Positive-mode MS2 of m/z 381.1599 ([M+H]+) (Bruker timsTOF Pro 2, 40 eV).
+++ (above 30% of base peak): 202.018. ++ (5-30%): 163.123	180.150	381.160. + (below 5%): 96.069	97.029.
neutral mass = 380.1518
candidate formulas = C17H24N4O4S (+2.1 ppm), C19H31Cl2FS (+4.9 ppm), C14H28N4O4S2 (-6.8 ppm); 104 CHNOPSFCl formulas within 10 ppm
formula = C17H24N4O4S
fragments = 202.018 C7H8NO4S+; 180.150 C10H18N3+; 163.123 C10H15N2+
smiles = CNS(=O)(=O)c1cc(C(=O)N2CCC(Cc3nccn3C)CC2)c(C)o1
